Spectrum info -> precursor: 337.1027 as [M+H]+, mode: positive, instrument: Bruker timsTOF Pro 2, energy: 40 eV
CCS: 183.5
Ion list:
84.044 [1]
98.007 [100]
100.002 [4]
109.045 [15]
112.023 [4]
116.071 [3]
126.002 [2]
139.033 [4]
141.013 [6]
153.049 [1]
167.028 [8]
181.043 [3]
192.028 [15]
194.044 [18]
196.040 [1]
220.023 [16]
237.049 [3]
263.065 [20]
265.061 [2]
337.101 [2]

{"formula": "C16H17FN2O3S", "smiles": "C(=O)(NC(C)CC(=O)OC)c1cnc(Cc2ccc(F)cc2)s1"}
